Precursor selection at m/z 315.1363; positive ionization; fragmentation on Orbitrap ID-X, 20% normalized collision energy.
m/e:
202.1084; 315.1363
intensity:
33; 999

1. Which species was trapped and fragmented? [M+H]+
2. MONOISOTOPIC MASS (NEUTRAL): 314.1291
3. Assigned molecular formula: C15H15FN6O
4. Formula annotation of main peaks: 202.1084 C10H12N5+
5. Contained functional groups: pyridine, pyrrolidine, aryl fluoride
6. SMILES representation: Fc1ccc(OCC2CCN(c3ccc4nncn4n3)C2)nc1
7. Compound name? 5-fluoro-2-[(1-{[1,2,4]triazolo[4,3-b]pyridazin-6-yl}pyrrolidin-3-yl)methoxy]pyridine
